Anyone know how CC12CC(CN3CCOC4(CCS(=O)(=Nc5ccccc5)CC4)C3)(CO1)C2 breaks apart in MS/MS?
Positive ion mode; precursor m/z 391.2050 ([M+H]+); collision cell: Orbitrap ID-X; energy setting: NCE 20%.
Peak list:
**over 30%** 391.205 [C21H31N2O3S+]
**5 to 30%** 111.080 [C7H11O+], 282.152 [C15H24NO2S+], 284.168, 298.147 [C15H24NO3S+], 299.155
**up to 5%** 92.049 [C6H6N+], 293.132 [C15H21N2O2S+]
